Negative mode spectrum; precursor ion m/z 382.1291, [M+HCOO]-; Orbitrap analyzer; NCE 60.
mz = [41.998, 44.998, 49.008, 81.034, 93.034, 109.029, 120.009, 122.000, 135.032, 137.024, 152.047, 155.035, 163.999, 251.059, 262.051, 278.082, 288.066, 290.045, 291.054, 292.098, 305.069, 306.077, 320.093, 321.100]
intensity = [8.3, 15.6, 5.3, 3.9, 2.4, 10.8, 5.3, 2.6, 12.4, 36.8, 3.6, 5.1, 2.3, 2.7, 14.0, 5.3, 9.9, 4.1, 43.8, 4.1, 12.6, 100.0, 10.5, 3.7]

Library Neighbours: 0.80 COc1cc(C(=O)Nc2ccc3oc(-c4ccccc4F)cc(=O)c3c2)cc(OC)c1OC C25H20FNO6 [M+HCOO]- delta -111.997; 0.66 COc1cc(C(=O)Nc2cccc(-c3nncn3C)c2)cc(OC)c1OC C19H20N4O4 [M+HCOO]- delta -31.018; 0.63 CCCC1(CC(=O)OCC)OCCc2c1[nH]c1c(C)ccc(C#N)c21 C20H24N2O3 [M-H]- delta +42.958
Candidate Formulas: C20H19NO4 (-1.5 ppm), C14H28NO2PS2 (+2.9 ppm), C13H16FN7O3 (+3.1 ppm); 30 CHNOPSFCl formulas within 5 ppm
Formula: C20H19NO4
Precursor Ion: C21H20NO6-
Fragments: 320.093 C19H14NO4-, 306.077 C18H12NO4-, 305.069 C18H11NO4-
Smiles: COc1cc(C(=O)Nc2ccc3ccccc3c2)cc(OC)c1OC
